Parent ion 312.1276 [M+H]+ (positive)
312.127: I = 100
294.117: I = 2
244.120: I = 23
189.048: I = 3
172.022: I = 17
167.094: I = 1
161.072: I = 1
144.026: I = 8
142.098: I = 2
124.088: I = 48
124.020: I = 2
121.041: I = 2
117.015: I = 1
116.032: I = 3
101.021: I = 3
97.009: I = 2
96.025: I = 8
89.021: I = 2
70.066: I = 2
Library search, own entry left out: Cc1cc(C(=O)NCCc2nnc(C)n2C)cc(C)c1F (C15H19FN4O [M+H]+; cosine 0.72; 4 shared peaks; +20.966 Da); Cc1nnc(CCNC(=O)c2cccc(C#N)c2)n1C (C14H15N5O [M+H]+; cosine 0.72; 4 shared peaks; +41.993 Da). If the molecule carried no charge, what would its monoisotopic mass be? 311.1194. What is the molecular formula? C13H15F2N5O2. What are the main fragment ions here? 244.120 C12H14N5O+; 172.022 C7H4F2NO2+; 144.026 C6H4F2NO+. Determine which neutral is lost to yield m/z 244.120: CH2F2O. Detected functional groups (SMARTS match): amide, pyridine. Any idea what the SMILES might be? c1(C(=O)NCc2nnc(C(C)C)[nH]2)ccnc(OC(F)F)c1. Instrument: Bruker timsTOF Pro 2. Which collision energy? 20/40/60 eV combined. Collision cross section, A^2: 177.2.
